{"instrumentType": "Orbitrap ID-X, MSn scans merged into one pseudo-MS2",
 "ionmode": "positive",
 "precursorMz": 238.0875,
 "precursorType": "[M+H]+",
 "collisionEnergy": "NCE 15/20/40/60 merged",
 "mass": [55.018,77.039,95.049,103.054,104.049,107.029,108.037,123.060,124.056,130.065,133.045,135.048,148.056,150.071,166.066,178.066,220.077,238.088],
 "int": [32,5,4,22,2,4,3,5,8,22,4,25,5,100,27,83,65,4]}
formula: C12H12FNO3
smiles: O=C(O)CCN1C(=O)CCc2cc(F)ccc21
